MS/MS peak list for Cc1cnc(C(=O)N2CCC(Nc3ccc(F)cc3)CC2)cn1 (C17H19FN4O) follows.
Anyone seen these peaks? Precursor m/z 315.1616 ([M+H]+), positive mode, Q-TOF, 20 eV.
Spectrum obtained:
x: [84.0810,204.1138,315.1626,150.0668,121.0402,232.0888,93.0451]
abundance: [999,872,404,216,158,98,49]
assignment: ["C5H10N+","C11H14N3O+","C17H20FN4O+","C7H8N3O+","C6H5N2O+",null,"C5H5N2+"]
CCS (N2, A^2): 175.5
